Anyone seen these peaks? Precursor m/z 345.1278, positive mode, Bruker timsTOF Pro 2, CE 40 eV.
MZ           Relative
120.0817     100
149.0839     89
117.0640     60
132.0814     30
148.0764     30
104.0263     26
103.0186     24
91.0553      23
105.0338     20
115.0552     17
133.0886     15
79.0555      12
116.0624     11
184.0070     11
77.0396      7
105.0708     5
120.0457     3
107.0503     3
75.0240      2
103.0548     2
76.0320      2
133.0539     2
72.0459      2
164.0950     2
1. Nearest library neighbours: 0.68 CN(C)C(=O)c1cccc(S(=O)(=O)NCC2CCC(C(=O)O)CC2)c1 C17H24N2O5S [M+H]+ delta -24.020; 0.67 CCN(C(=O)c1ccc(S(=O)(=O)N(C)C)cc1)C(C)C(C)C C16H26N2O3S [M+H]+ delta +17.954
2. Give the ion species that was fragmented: [M+H]+
3. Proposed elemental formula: C18H20N2O3S
4. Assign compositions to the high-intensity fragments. 149.0839 C9H11NO+, 132.0814 C9H10N+, 120.0817 C8H10N+
5. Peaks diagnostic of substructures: 105.0338 = benzoyl; 91.0553 = benzyl/tropylium
6. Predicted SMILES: CN(C)C(=O)c1ccc(S(=O)(=O)NCC2Cc3ccccc32)cc1
